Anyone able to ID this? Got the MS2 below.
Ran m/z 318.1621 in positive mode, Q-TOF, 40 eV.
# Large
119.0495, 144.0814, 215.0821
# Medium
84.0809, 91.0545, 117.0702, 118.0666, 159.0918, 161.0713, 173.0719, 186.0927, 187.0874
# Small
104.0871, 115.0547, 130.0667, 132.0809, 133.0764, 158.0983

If [M+H]+ is correct, the neutral compound is 318.1621 - 1.0073 = 317.1548 Da.
My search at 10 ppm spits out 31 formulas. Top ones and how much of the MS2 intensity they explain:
C10H20FN9S +0.6 ppm, 100%
C15H25FNO3P -2.5 ppm, 99%
C17H20FN3O2 +2.7 ppm, 100%
No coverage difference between C17H20FN3O2 and C10H20FN9S was observed; formula = C17H20FN3O2 (+2.7 ppm, RDBE 9).
Explained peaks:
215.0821 C12H11N2O2+, loss of C5H10FN
159.0918 C10H11N2+, loss of C7H10FNO2
144.0814 C7H11FNO+, loss of C10H10N2O
119.0495 C8H7O+, loss of C9H14FN3O
118.0666 C5H9FNO+, loss of C12H12N2O
91.0545 C7H7+, loss of C10H14FN3O2
84.0809 C5H10N+, loss of C12H11FN2O2
Matched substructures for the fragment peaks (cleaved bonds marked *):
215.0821 *C(=O)CCc1nnc(-c2ccc(C)cc2)o1
144.0814 *CC(=O)N1CCC(C)(F)C1
118.0666 *C(=O)N1CCC(*)(F)C1
91.0545 *c1ccc(C)cc1
Which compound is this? 1-(3-fluoro-3-methylpyrrolidin-1-yl)-3-[5-(4-methylphenyl)-1,3,4-oxadiazol-2-yl]propan-1-one, C17H20FN3O2, SMILES Cc1ccc(-c2nnc(CCC(=O)N3CCC(C)(F)C3)o2)cc1.
